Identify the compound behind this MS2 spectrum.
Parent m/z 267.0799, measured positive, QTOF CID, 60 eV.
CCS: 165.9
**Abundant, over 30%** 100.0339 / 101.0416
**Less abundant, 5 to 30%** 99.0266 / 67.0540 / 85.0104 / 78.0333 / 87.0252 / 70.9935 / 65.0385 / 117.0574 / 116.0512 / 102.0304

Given [M+H]+, one obtains M = 267.0799 - 1.0073 = 266.0726 Da.
formula_candidates=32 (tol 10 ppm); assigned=C12H14N2O3S; error=+0.4 ppm; rdbe=7
Product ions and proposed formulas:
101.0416 C5H9S+, loss of C7H6N2O3
100.0339 C5H8S+, loss of C7H7N2O3
99.0266 C5H7S+, loss of C7H8N2O3
85.0104 C4H5S+, loss of C8H10N2O3
67.0540 C5H7+, loss of C7H8N2O3S
Rough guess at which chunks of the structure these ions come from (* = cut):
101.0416 *CC1CCCS1
100.0339 *CC1CCCS1
99.0266 *CC1CCCS1
85.0104 *C1CCCS1
Answer: 5-{[(thiolan-2-yl)methyl]carbamoyl}pyridine-2-carboxylic acid; C12H14N2O3S; O=C(NCC1CCCS1)c1ccc(C(=O)O)nc1
